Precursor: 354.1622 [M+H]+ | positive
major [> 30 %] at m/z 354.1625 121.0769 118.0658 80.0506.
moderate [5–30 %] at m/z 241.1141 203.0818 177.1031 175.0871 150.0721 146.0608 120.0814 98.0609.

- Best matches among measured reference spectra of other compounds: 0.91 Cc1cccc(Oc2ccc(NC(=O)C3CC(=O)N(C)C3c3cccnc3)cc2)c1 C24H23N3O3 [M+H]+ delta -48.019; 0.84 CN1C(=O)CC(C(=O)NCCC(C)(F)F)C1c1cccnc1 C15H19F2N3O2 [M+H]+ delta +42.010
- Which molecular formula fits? C20H20FN3O2
- What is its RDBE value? 12
- Please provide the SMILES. CN1C(=O)CC(C(=O)Nc2ccc(F)c(C3CC3)c2)C1c1cccnc1
- What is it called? rac-(2R,3R)-N-(3-cyclopropyl-4-fluorophenyl)-1-methyl-5-oxo-2-(pyridin-3-yl)pyrrolidine-3-carboxamide
- Instrument: Bruker timsTOF Pro 2
- Collision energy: 40 eV
- CCS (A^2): 198.9
